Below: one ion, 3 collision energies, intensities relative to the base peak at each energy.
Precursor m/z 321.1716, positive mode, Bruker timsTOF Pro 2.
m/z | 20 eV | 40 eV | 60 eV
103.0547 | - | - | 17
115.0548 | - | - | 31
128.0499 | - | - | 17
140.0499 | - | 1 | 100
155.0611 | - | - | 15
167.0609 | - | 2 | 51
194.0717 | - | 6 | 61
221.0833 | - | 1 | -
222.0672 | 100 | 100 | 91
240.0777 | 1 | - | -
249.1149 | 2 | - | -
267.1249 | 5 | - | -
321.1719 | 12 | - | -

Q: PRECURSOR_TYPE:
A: [M+H]+
Q: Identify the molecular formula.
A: C19H20N4O
Q: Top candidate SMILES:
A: c1nn2c(-c3ccccc3)ccnc2c1C(=O)N(CC)CC1CC1
